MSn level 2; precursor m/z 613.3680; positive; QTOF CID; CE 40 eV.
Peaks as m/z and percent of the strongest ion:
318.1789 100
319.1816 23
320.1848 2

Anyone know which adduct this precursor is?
[2M+Na]+
Which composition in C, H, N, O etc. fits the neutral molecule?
C15H25N3O3
Identify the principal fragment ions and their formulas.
318.1789 C15H25N3NaO3+
